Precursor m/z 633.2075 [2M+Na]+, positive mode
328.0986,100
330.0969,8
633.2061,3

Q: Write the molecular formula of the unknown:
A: C16H19NO3S
Q: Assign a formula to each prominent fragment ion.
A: 328.0986 C16H19NNaO3S+
Q: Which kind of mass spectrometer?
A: Bruker timsTOF Pro 2
Q: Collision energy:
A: 20 eV
Q: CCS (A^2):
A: 252.5
